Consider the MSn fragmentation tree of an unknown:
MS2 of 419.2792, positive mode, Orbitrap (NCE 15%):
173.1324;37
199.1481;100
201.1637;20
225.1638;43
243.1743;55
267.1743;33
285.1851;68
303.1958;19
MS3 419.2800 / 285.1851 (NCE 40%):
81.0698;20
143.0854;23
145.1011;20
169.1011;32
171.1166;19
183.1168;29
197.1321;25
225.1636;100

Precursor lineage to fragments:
C25H39O5+, minus C6H14O3 gives C19H25O2+
Question: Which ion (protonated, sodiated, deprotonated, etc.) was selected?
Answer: [M+H-H2O]+
Question: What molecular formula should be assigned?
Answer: C25H40O6
Question: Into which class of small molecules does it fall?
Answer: Hydroxy acids and derivatives / Medium-chain hydroxy acids and derivatives
Question: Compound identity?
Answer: Simvastatin acid
Question: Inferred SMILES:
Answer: CCC(C)(C)C(=O)OC1CC(C)C=C2C=CC(C)C(CCC(O)CC(O)CC(=O)O)C21
